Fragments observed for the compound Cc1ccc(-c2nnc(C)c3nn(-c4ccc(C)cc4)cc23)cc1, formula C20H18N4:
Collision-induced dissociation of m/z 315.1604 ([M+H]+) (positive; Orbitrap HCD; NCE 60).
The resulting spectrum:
peak_mz=65.038 h=17 / peak_mz=91.054 h=100 assignment=C7H7+ / peak_mz=109.065 h=16 / peak_mz=118.065 h=42 / peak_mz=119.060 h=21 / peak_mz=130.065 h=17 / peak_mz=132.081 h=45 / peak_mz=157.076 h=58 / peak_mz=208.087 h=18 assignment=C13H10N3+ / peak_mz=274.134 h=23 / peak_mz=299.129 h=23 assignment=C19H15N4+ / peak_mz=315.160 h=82 assignment=C20H19N4+
